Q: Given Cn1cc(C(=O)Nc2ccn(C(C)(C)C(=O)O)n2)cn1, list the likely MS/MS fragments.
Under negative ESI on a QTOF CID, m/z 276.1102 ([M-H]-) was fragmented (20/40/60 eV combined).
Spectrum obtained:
| m/z | rel. int. |
|---|---|
| 276.1102 | 49 |
| 232.1209 | 7 |
| 190.0735 | 16 |
| 124.0513 | 100 |
| 108.0201 | 8 |
| 107.0612 | 4 |
| 81.0454 | 4 |
